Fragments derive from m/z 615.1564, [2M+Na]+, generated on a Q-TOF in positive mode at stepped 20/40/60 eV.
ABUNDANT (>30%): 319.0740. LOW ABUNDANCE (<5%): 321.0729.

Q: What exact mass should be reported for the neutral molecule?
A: 296.0831
Q: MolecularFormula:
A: C13H16N2O4S
